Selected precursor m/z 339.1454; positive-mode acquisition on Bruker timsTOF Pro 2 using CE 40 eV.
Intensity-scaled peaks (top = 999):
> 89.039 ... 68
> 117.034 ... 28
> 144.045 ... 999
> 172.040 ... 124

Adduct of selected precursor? [M+H]+
Note: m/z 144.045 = C9H6NO+
From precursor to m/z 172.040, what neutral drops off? C8H13N3O
Elemental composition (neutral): C18H18N4O3
Please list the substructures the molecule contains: amide, benzene ring, pyridine, piperidine
Inferred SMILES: [nH]1c(C(=O)N2CCC(c3nc(C)no3)CC2)cc2ccccc2c1=O
